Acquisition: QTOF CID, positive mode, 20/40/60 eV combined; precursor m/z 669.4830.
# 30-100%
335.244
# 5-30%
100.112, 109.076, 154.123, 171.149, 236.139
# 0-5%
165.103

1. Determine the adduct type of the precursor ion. [2M+H]+
2. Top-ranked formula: C18H30N4O2
3. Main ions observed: 335.244 C18H31N4O2+; 236.139 C12H18N3O2+; 109.076 C6H9N2+
4. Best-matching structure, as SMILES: Cc1n[nH]c(C)c1CC(C)C(=O)NCCC(=O)N1CCCCC1C
5. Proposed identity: 3-(3,5-dimethyl-1H-pyrazol-4-yl)-2-methyl-N-[3-(2-methylpiperidin-1-yl)-3-oxopropyl]propanamide
